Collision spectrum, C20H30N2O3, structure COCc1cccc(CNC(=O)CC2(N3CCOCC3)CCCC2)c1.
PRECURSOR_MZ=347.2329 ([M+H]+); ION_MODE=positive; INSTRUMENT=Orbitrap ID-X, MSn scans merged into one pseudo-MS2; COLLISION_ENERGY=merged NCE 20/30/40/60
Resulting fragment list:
{44.0495, 7} {51.0229, 5} {55.0542, 4} {56.0495, 5} {67.0542, 12} {77.0385, 4}
{79.0542, 5} {95.0491, 5} {105.0698, 20} {110.0964, 12} {154.1226, 100} {347.2330, 5}
